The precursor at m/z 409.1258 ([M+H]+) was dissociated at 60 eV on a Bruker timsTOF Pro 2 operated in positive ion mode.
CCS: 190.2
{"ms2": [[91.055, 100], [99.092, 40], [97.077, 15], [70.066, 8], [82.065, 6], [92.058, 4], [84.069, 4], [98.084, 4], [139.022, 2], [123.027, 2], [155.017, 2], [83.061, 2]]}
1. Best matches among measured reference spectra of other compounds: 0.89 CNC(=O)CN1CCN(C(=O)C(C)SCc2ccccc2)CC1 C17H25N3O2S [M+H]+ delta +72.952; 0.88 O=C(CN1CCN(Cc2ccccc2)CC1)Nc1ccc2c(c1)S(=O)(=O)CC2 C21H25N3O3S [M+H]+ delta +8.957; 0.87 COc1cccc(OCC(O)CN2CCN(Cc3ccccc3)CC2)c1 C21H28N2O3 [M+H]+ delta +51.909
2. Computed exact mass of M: 408.1177
3. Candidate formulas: C19H24N2O4S2 (+1.9 ppm), C11H26ClN4O8P (+2.1 ppm), C12H13F5N10O (-2.1 ppm), C12H25FN2O10S (-7.0 ppm), C16H26ClN2O6P (-7.8 ppm); 205 CHNOPSFCl formulas within 10 ppm
4. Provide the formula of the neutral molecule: C19H24N2O4S2
5. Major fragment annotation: 99.092 C5H11N2+, 97.077 C5H9N2+, 91.055 C7H7+, 82.065 C5H8N+, 70.066 C4H8N+
6. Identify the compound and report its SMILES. Cc1ccc(S(=O)(=O)N2CCN(S(=O)(=O)c3ccc(C)cc3)C(C)C2)cc1
